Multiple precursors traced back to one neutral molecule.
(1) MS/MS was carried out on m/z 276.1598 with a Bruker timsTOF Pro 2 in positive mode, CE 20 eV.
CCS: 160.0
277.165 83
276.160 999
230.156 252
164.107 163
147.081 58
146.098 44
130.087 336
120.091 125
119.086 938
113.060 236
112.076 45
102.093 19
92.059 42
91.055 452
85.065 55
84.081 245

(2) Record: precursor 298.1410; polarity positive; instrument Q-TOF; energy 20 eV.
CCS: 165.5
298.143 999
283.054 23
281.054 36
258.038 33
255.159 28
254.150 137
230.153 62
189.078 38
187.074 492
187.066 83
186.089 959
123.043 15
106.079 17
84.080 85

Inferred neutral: 275.1525 from 276.1598 as [M+H]+; 275.1518 from 298.1410 as [M+Na]+
Q: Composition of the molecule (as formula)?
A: C16H21NO3
Q: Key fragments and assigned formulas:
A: from the [M+Na]+ precursor, 230.153 C15H20NO+, 189.078 C11H11NO2+, 187.074 C10H12NaO2+, 186.089 C10H13NNaO+, 84.080 C5H10N+
Q: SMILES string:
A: CC(Cc1ccccc1)C(=O)NC(C)(C(=O)O)C1CC1
